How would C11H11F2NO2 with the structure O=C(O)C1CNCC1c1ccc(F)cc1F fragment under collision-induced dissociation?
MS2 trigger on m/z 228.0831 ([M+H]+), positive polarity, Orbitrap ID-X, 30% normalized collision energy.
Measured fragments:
[55.0178,7]; [127.0354,6]; [153.0510,11]; [156.0618,11]; [162.0713,2]; [165.0511,22]; [168.0620,16]; [180.0620,6]; [181.0460,26]; [182.0776,92]; [210.0725,100]; [228.0832,12]
